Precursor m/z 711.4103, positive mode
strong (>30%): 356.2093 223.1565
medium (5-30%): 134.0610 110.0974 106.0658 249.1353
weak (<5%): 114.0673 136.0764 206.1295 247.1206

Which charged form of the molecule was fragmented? [2M+H]+. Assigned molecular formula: C19H25N5O2. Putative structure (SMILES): C1CC(C2CC2)C(c2n[nH]c(=O)n2CC)N1C(=O)c1[nH]ccc1C1CC1. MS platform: Bruker timsTOF Pro 2. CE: stepped 20/40/60 eV. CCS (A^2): 252.2.
